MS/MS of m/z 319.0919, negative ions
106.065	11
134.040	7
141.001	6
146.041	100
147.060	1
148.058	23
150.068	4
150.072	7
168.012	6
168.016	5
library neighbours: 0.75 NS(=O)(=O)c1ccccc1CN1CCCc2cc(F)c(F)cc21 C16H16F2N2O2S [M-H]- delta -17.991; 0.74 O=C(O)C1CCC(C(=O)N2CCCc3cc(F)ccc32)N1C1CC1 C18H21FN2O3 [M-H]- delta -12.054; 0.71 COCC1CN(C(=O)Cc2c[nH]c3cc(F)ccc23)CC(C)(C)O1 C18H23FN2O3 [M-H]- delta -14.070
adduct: [M-H]-
formula: C16H17FN2O2S
fragments: 168.012 C7H6NO2S-, 150.072 C9H9FN-, 148.058 C9H7FN-, 134.040 C8H5FN-, 106.065 C7H8N-
rdbe: 9
smiles: NS(=O)(=O)c1ccccc1CN1CCCc2cccc(F)c21
name: 2-[(8-fluoro-1,2,3,4-tetrahydroquinolin-1-yl)methyl]benzene-1-sulfonamide
instrument: Bruker timsTOF Pro 2
collision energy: 60 eV
ccs: 171.7
